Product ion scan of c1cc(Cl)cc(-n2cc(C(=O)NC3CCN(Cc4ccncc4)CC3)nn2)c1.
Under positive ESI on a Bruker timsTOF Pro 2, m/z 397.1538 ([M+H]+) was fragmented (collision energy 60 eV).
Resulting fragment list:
80.0497	206	C5H6N+
92.0498	999	C6H6N+
98.0970	86	C6H12N+
106.0657	218	C7H8N+
111.0001	405	C6H4Cl+
121.0762	139	C7H9N2+
122.9997	91
133.0763	85	C8H9N2+
147.0994	138
150.0109	395
175.1238	321	C11H15N2+
178.0061	687
Collision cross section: 204.1
